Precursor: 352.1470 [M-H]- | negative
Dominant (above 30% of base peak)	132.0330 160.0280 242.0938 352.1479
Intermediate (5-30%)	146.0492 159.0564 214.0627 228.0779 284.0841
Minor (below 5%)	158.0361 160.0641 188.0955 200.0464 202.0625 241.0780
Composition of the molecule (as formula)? C20H20FN3O2
Q: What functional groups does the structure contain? amide; benzene ring; imidazole; aryl fluoride
Best-matching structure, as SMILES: O=C(c1ccc2[nH]c(=O)[nH]c2c1)N(Cc1cccc(F)c1)C1CCCC1
Which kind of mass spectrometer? Bruker timsTOF Pro 2
CE: 40 eV
Collision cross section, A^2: 193.6
